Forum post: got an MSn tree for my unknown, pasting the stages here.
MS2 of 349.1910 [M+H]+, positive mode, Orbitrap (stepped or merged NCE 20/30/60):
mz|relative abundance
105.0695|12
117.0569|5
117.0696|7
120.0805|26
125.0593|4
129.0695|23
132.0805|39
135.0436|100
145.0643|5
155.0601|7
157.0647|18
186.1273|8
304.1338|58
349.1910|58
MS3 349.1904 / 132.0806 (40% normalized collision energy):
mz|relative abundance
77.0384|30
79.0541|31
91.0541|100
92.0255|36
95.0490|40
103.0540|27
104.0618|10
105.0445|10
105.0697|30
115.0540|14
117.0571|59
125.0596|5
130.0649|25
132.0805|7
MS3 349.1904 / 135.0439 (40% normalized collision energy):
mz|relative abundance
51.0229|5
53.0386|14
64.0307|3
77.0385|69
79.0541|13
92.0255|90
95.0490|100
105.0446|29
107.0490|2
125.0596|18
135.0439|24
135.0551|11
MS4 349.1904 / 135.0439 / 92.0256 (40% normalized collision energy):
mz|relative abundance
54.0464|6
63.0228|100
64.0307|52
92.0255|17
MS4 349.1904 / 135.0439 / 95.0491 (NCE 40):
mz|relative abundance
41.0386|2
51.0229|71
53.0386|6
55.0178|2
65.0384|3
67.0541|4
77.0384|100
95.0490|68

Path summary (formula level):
C22H25N2O2+, minus C13H15NO2 gives C9H10N+
C22H25N2O2+, minus C14H18N2 gives C8H7O2+, minus C2H3O gives C6H4O+
C22H25N2O2+, minus C14H18N2 gives C8H7O2+, minus C2O gives C6H7O+
Formula: C22H24N2O2
Name: (4-methoxyphenyl)(1-propyl-1,3,4,6-tetrahydro-5H-azepino[5,4,3-cd]indol-5-yl)methanone
Smiles: CCCn1cc2c3c(cccc31)CN(C(=O)c1ccc(OC)cc1)CC2
